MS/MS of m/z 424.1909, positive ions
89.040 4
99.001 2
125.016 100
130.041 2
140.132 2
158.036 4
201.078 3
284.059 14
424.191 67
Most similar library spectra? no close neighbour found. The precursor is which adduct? [M+H]+. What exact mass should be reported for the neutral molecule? 423.1826. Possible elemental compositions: C20H29N3O5S (+2.0 ppm), C23H26ClN5O (+2.4 ppm), C13H23F6N7O2 (+4.4 ppm), C13H26FN9O4S (+5.6 ppm), C13H29F4N7S2 (-6.1 ppm); 129 CHNOPSFCl formulas within 10 ppm. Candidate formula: C23H26ClN5O. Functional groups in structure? amide; tertiary amine; benzene ring; pyridine; piperazine; aryl chloride. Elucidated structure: C(C)(C)CC1CN(Cc2ccc(Cl)cc2)CCN1C(=O)c1cnc2nccnc2c1. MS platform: Bruker timsTOF Pro 2. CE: 20/40/60 eV combined. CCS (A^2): 210.2.
